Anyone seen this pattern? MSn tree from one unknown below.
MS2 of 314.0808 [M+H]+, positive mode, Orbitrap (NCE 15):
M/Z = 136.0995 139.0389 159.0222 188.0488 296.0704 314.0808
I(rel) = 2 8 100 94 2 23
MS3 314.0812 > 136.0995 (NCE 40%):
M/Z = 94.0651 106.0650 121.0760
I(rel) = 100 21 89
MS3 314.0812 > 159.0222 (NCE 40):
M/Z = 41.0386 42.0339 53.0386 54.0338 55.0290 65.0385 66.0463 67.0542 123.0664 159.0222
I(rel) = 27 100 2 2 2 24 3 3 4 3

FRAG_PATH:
C12H16N3O5S+ -(C7H9NO3)-> C5H7N2O2S+
1. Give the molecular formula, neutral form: C12H15N3O5S
2. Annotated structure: Cc1n[nH]c(C)c1S(=O)(=O)NCc1cc(C(=O)O)c(C)o1
